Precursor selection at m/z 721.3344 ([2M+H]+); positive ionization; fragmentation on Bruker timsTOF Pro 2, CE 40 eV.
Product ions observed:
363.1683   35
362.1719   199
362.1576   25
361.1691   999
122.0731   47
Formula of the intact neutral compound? C18H24N4O2S
Which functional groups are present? sulfonamide; benzene ring
Tentative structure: O=S(=O)(NC1CCCn2ncnc21)c1ccc(C2CCCCC2)cc1
